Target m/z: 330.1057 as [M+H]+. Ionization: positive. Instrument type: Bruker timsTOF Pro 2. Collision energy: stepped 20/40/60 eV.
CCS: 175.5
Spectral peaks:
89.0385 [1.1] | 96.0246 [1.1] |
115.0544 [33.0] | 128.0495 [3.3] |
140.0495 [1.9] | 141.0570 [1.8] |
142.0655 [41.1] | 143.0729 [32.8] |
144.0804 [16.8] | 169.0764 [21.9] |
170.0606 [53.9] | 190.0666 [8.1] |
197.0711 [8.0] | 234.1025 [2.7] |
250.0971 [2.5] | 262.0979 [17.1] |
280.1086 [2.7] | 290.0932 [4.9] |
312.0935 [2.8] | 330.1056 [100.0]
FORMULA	C17H13F2N3O2
RDBE	12
SMILES	Cc1ccc2cc(C(=O)Nc3ncccc3OC(F)F)ccc2n1
